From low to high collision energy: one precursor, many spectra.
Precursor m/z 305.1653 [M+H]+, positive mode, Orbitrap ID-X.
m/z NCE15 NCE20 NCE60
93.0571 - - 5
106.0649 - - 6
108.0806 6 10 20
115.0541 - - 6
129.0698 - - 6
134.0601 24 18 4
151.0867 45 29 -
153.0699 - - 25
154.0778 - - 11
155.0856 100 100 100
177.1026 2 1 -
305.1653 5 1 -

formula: C20H20N2O
smiles: Cc1ccc(N)cc1C(=O)NC(C)c1cccc2ccccc12
